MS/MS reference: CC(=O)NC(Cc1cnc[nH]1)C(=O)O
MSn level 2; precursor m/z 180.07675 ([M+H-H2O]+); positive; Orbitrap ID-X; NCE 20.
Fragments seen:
#1 110.07114(100)
#2 101.00301(43)
#3 152.08176(24)
